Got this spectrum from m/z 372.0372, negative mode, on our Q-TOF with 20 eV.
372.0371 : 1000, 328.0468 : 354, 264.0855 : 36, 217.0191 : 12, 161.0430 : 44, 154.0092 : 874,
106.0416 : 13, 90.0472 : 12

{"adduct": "[M-H]-", "neutral_mass": "373.0442", "candidate_formulas": "C18H15NO4S2 (+0.6 ppm), C17H15Cl2F2NO2 (-0.8 ppm), C20H14Cl2FNO (+2.2 ppm), C15H17Cl2N3O2S (+7.0 ppm); 161 CHNOPSFCl formulas within 10 ppm", "formula": "C18H15NO4S2", "fragments": "328.0468 C17H14NO2S2-, 154.0092 C7H6O2S-", "name": "3-{4-[(4-methylbenzenesulfonyl)methyl]-1,3-thiazol-2-yl}benzoic acid", "smiles": "Cc1ccc(S(=O)(=O)Cc2csc(-c3cccc(C(=O)O)c3)n2)cc1"}
